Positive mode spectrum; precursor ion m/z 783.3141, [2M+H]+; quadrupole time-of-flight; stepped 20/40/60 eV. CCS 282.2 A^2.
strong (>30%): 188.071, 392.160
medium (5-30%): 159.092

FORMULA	C22H21N3O4
GROUPS	carboxylic acid, amide, lactam, benzene ring, indole
SMILES	O=C(NC(Cc1c[nH]c2ccccc12)C(=O)O)c1ccc(N2CCCC2=O)cc1
